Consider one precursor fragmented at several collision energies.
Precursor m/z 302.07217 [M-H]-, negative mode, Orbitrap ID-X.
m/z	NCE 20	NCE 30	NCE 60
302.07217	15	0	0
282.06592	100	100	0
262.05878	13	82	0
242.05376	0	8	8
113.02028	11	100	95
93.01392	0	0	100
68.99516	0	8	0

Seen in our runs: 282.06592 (C13H8F4N3-) tops the low-energy scan, 93.01392 (C6H2F-) tops the high-energy scan.
{"fragments": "282.06592 C13H8F4N3-, 262.05878 C13H7F3N3-, 113.02028 C6H3F2-, 93.01392 C6H2F-", "formula": "C13H10F5N3", "smiles": "Cc1nc(NCc2c(F)cccc2F)cc(C(F)(F)F)n1"}
